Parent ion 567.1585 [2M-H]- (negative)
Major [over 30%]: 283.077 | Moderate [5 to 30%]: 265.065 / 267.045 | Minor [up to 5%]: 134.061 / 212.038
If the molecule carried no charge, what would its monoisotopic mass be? 284.0831. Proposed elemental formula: C12H16N2O4S. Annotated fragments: 265.065 C12H13N2O3S-; 212.038 C9H10NO3S-; 134.061 C8H8NO-. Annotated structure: Cc1c(C(=O)N2CC(C)(O)C2)cccc1S(N)(=O)=O. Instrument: Bruker timsTOF Pro 2. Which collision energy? stepped 20/40/60 eV. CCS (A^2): 222.3.
